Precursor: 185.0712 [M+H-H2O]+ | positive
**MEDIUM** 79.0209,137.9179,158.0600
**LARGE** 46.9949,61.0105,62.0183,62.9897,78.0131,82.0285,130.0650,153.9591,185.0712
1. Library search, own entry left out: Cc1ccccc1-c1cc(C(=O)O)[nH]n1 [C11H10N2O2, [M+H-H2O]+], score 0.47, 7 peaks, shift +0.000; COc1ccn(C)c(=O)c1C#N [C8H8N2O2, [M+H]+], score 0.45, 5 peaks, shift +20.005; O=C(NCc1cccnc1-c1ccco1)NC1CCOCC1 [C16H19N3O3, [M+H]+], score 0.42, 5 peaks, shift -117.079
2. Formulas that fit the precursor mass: C11H10N2O2 (+1.3 ppm), C6H13F3N2S (-3.3 ppm), C8H14ClF3 (+4.3 ppm); 4 CHNOPSFCl formulas within 5 ppm
3. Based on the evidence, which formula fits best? C11H10N2O2
4. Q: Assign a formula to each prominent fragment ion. 158.0600 C10H8NO+
5. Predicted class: Organoheterocyclic compounds > Diazanaphthalenes > Benzodiazines
6. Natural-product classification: Alkaloids; Anthranilic acid alkaloids
7. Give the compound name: Vasicinone
8. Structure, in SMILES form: c1cccc2nc3n(c(=O)c12)CCC3O
9. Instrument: Orbitrap ID-X
10. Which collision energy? 45% (normalized)
